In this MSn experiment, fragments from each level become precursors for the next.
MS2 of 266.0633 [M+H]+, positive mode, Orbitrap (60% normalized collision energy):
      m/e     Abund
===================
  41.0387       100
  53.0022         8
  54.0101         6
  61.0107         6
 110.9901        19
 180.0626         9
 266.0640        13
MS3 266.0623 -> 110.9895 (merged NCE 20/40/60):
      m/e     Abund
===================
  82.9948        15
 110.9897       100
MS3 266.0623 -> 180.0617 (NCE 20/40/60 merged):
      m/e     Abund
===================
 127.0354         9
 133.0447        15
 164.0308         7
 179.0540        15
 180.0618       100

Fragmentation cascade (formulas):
C13H10F2NO3+ -(C3H2O3)-> C10H8F2N+
1. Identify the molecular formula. C13H9F2NO3
2. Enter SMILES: c1(F)cc2c(=O)c(C(=O)O)cn(C3CC3)c2cc1F
